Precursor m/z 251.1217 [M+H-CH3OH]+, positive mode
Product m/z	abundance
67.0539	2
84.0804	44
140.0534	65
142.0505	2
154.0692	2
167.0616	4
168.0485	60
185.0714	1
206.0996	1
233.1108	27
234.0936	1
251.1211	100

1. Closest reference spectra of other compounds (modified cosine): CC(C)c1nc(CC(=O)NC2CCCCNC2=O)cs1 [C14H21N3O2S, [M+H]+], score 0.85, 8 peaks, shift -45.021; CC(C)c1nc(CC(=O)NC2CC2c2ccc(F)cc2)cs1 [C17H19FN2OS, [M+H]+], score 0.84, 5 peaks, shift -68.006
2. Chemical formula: C14H22N2O2S
3. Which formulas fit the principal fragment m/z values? 233.1108 C13H17N2S+, 168.0485 C8H10NOS+, 140.0534 C7H10NS+, 84.0804 C5H10N+
4. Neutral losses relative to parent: H2O (water) to 233.1108
5. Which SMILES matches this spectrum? COC1(CNC(=O)Cc2csc(C(C)C)n2)CCC1
6. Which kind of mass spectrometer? Bruker timsTOF Pro 2
7. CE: 20 eV
8. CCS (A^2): 158.4
